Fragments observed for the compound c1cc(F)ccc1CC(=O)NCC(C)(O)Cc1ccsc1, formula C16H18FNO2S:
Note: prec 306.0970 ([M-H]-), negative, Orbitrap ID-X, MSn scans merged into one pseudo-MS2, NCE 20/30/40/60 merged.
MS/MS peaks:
strong (>30%): 98.0246 [C4H4NO2-] 109.0459 [C7H6F-] 208.0775 [C11H11FNO2-]
medium (5-30%): 41.9983 [CNO-] 70.0297 [C3H4NO-] 236.0717 306.0963 [C16H17FNO2S-]
